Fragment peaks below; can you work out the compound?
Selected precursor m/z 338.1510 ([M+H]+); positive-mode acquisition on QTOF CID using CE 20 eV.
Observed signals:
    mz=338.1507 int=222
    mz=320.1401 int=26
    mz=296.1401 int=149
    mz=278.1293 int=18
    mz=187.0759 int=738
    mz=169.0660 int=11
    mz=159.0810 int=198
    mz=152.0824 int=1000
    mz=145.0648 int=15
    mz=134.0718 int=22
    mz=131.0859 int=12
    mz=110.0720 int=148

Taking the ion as [M+H]+, the neutral mass is 338.1510 - 1.0073 = 337.1437 Da.
Even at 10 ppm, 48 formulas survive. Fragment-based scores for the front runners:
C16H20FN3O4 -0.2 ppm, 100%
C12H19N9OS +1.2 ppm, 100%
C19H19N3O3 +3.2 ppm, 100%
Fragment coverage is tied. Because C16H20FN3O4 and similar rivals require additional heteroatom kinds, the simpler C19H19N3O3 is chosen (+3.2 ppm; RDBE 12).
Annotated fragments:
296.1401 C17H18N3O2+, loss of ketene (C2H2O)
187.0759 C12H11O2+, loss of C7H9N3O
159.0810 C11H11O+, loss of C8H9N3O2
152.0824 C7H10N3O+, loss of C12H10O2
110.0720 C5H8N3+, loss of C14H12O3
Compound: CC(=O)Nc1cccnc1NC(=O)C1CC12CCOc1ccccc12; Formula: C19H19N3O3
